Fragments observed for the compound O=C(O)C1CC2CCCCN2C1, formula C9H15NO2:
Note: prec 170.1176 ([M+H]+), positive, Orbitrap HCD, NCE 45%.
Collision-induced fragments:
152.107:100[C9H14NO+] 124.112:66[C8H14N+] 170.117:29[C9H16NO2+] 122.096:21[C8H12N+] 134.096:15[C9H12N+] 124.075:10[C7H10NO+] 68.049:7[C4H6N+] 81.070:7[C6H9+]
